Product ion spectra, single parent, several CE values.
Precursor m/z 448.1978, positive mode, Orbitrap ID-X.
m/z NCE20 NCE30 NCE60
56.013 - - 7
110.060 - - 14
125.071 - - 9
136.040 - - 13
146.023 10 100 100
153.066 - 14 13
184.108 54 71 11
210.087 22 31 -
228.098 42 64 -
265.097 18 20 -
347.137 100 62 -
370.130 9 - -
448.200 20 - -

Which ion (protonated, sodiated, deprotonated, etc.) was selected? [M+H]+. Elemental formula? C24H25N5O4. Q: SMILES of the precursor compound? CN1C(=O)NC2(CCN(C(=O)Nc3cccc(C(=O)N4CCc5ccccc54)c3)CC2)C1=O.
